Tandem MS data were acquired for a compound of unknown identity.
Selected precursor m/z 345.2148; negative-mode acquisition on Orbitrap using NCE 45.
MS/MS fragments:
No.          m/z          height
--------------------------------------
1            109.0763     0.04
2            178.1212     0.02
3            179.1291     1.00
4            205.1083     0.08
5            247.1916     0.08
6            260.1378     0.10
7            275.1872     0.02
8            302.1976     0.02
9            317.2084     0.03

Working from [M-H]-: M = 345.2148 + 1.0073 = 346.2221 Da.
5 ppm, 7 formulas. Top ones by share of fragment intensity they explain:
C16H34N4S2 -1.2 ppm, 94%
C15H30N4O5 +1.3 ppm, 76%
C16H26N8O -2.5 ppm, 100%
C18H29F3N2O -3.2 ppm, 18%
Record: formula C16H26N8O; mass accuracy -2.5 ppm; RDBE 8; chosen by fragment support.
Peak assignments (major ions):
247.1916 C14H23N4-, loss of C2H2N4O
205.1083 C10H13N4O-, loss of C6H12N4
179.1291 C9H15N4-, loss of C7H10N4O
Fragment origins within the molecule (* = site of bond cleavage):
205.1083 *C(=O)Nc1n[nH]c(CCC2CCCC2)n1
179.1291 *Nc1n[nH]c(CCC2CCCC2)n1
Result: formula C16H26N8O, SMILES CCC(C)C(C(=O)Nc1n[nH]c(CCC2CCCC2)n1)n1cnnn1
